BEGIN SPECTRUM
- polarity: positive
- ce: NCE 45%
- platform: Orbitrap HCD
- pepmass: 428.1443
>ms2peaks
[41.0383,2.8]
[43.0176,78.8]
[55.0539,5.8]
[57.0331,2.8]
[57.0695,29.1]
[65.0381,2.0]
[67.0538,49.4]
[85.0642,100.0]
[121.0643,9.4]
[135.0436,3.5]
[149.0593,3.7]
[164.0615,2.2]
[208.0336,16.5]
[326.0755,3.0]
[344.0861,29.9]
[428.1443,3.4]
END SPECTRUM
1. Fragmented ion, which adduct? [M+H]+
2. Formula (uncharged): C22H22FN3O3S
3. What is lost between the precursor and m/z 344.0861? C5H8O
4. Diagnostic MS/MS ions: 135.0436 = methylenedioxybenzyl or methoxybenzoyl, 57.0695 = butyl cation
5. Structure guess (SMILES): COc1cccc(C(=O)CSc2nnc(-c3ccc(F)cc3)n2CC2CCCO2)c1
